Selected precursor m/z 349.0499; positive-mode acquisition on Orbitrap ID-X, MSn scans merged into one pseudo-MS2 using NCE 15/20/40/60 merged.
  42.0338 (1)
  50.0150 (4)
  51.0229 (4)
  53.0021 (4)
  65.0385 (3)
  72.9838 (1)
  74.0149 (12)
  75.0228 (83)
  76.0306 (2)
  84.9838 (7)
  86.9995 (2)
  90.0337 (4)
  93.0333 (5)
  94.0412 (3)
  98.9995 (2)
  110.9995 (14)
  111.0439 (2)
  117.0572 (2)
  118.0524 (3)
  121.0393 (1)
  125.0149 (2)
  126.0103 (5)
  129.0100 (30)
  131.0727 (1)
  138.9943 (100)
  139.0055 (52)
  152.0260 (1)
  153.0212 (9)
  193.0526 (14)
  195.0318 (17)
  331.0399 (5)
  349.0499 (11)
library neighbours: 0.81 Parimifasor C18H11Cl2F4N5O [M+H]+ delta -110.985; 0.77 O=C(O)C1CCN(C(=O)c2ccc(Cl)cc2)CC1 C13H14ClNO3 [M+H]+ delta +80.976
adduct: [M+H]+
candidate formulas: C16H8N6O2S (-0.9 ppm), C17H14Cl2N2O2 (-1.8 ppm), C12H14Cl2F4N2O (+2.0 ppm), C9H11F3N2O9 (+2.8 ppm); 66 CHNOPSFCl formulas within 5 ppm
formula: C17H14Cl2N2O2
diagnostic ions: 125.0149 = chlorobenzyl
smiles: CC1=NN(C(=O)c2ccccc2Cl)C(O)(c2ccc(Cl)cc2)C1
